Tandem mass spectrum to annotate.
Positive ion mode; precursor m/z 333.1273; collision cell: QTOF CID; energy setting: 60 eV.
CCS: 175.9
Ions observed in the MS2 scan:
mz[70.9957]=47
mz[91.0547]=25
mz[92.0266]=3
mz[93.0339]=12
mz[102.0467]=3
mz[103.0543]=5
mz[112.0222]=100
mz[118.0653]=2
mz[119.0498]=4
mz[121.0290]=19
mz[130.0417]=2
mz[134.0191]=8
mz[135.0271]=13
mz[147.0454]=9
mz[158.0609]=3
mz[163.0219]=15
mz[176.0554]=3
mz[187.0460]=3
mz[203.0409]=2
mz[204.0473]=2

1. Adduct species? [M+H]+
2. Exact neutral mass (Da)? 332.1195
3. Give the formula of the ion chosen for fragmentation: C17H21N2O3S+
4. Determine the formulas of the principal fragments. 187.0460 C11H9NS+, 147.0454 C9H7O2+, 121.0290 C7H5O2+, 119.0498 C8H7O+, 112.0222 C5H6NS+, 93.0339 C6H5O+, 91.0547 C7H7+
5. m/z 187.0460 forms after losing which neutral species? C6H12NO3
6. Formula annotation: C17H20N2O3S
7. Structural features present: amide; benzene ring; thiazole
8. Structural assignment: Cc1nc(COc2cccc(C(=O)NCC3CCOC3)c2)cs1
